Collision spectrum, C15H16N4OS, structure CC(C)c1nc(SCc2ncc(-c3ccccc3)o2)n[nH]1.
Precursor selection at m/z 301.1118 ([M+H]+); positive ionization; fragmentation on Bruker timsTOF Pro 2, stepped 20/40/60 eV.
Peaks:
103.0548=1.00
158.0606=0.80
77.0392=0.13
301.1123=0.13
105.0340=0.11
